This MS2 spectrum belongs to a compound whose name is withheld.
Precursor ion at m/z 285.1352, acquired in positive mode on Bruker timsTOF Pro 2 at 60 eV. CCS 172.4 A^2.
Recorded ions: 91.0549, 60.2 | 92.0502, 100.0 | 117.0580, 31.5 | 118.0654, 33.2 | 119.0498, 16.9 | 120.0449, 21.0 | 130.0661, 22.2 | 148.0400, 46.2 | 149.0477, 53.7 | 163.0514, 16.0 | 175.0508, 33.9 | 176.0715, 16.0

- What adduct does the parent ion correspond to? [M+H]+
- Which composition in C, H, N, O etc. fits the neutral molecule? C15H16N4O2
- Suggested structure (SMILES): Cc1nc(C)c(C)c(Nc2ccc3c(c2)oc(=O)n3C)n1
